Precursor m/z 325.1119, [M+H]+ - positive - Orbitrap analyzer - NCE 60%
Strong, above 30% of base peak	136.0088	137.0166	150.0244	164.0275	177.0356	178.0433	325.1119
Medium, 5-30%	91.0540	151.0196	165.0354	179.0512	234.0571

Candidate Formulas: C17H16N4OS (+0.4 ppm), C8H20Cl2F2N6O (+0.8 ppm), C13H21FO6S (+1.0 ppm), C16H18ClFN2O2 (+1.7 ppm), C12H16F4N4S (+4.5 ppm); 30 CHNOPSFCl formulas within 5 ppm
Formula: C17H16N4OS
Rdbe: 12
Smiles: O=C1CN(c2nc3cnccc3s2)CCN1Cc1ccccc1
